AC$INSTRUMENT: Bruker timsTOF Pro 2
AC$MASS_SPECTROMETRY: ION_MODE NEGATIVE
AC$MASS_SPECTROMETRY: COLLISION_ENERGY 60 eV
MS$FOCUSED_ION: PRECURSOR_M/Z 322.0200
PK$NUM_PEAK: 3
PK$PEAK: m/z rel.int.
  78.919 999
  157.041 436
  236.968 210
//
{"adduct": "[M-H]-", "formula": "C13H14BrN3O2", "smiles": "CC(C)NC(=O)Cc1nc2cc(Br)ccc2c(=O)[nH]1"}
